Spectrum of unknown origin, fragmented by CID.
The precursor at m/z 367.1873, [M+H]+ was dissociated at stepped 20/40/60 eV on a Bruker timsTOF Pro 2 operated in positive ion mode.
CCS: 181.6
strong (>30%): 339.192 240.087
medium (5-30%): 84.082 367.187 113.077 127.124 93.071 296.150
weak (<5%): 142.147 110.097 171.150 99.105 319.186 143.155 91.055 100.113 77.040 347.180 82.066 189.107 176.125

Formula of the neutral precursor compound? C16H28F2N2O3S. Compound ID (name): 4-[(2,2-difluorocyclohexyl)methanesulfonyl]-3-(2-methylpropyl)-1,4-diazepan-2-one. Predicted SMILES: CC(C)CC1C(=O)NCCCN1S(=O)(=O)CC1CCCCC1(F)F.
